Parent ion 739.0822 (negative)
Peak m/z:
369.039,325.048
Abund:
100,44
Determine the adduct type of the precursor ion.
[2M-H]-
Which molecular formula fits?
C12H13F3N2O6S
Precursor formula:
C24H25F6N4O12S2-
MS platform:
Bruker timsTOF Pro 2
Energy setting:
stepped 20/40/60 eV
CCS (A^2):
236.0
